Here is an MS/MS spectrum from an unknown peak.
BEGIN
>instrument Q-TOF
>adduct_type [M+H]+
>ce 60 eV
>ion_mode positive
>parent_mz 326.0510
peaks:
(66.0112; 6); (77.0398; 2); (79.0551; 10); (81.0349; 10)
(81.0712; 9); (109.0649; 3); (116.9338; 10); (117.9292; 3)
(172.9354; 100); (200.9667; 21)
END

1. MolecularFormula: C13H16BrN3O2
2. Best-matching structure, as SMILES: CCn1cc(Br)c(C(=O)NC(C)Cc2ccco2)n1
3. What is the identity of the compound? 4-bromo-1-ethyl-N-[1-(furan-2-yl)propan-2-yl]-1H-pyrazole-3-carboxamide
